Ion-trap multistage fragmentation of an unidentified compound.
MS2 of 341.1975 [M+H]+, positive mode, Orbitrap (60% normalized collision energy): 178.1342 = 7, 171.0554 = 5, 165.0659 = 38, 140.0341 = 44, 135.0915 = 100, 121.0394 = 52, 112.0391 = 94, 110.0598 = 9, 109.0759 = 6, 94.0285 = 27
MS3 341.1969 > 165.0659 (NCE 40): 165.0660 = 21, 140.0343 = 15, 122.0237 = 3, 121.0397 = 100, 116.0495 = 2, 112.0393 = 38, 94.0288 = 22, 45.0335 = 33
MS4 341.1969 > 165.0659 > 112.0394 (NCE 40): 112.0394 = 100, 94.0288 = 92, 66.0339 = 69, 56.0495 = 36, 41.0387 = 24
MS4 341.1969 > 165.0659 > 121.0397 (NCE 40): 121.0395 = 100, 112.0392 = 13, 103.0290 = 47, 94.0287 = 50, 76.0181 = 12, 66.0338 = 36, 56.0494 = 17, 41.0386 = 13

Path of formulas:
C19H25N4O2+ -(C11H16N2)-> C8H9N2O2+ -(C3H3N)-> C5H6NO2+
C19H25N4O2+ -(C11H16N2)-> C8H9N2O2+ -(C2H4O)-> C6H5N2O+
formula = C19H24N4O2
smiles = Cc1ccnc(N2CCN(C(=O)c3cccc(OC(C)C)n3)CC2)c1
